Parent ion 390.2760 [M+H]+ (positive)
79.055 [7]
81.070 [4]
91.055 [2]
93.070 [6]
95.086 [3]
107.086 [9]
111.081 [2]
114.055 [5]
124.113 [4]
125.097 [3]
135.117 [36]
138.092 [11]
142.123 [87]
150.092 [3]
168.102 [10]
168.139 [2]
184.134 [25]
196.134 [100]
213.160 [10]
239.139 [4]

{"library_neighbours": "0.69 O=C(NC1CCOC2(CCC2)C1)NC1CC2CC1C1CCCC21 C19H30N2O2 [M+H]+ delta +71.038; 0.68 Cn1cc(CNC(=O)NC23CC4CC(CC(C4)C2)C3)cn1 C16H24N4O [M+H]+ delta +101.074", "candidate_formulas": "C22H35N3O3 (+2.3 ppm), C17H35F4N3O2 (+5.6 ppm), C15H32FN9O2 (+6.2 ppm), C20H34F3N3O (+8.5 ppm); 22 CHNOPSFCl formulas within 10 ppm", "formula": "C22H35N3O3", "fragments": "213.160 C11H21N2O2+; 196.134 C11H18NO2+; 184.134 C10H18NO2+; 168.102 C9H14NO2+; 142.123 C8H16NO+; 138.092 C8H12NO+; 135.117 C10H15+; 107.086 C8H11+", "smiles": "O=C(NCCC(=O)N1CCC2(CCCOC2)C1)NC12CC3CC(CC(C3)C1)C2", "instrument": "Bruker timsTOF Pro 2", "collision_energy": "60 eV", "ccs": "208.3"}
